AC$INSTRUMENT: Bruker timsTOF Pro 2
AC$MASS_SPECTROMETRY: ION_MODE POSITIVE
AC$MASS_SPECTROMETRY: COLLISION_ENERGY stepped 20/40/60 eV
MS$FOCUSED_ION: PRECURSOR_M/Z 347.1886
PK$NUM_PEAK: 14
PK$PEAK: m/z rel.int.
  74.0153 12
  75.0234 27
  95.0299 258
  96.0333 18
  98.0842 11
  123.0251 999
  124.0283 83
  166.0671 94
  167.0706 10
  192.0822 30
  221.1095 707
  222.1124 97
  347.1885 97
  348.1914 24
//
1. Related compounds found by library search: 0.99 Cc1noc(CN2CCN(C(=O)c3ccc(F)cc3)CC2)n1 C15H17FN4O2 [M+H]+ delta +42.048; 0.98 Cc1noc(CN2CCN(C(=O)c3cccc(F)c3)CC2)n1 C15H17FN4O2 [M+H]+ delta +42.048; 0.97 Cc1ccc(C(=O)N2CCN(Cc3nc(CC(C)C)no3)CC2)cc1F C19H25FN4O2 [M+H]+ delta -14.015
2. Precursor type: [M+H]+
3. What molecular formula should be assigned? C18H23FN4O2
4. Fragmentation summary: 221.1095 C12H14FN2O+, 123.0251 C7H4FO+, 95.0299 C6H4F+
5. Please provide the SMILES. CC(C)(C)c1nc(CN2CCN(C(=O)c3ccc(F)cc3)CC2)no1
